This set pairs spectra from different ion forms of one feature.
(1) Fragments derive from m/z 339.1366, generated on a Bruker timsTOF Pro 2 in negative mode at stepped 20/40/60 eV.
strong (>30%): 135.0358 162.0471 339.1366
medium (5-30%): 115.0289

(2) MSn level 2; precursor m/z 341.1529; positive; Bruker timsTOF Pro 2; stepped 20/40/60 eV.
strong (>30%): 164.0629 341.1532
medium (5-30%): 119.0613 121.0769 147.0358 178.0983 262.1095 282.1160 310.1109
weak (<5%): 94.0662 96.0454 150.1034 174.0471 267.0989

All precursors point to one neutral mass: 340.1439 from 339.1366 as [M-H]-, 340.1456 from 341.1529 as [M+H]+.
Q: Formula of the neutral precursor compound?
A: C17H17FN6O
Q: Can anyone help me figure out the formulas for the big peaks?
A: from the [M+H]+ precursor, 310.1109 C16H13FN5O+; 282.1160 C15H13FN5+; 178.0983 C9H12N3O+; 164.0629 C8H7FN3+; 147.0358 C8H4FN2+
Q: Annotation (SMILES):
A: CN1C(=O)CC(Nc2ncnc3cccc(F)c23)C1c1ccnn1C
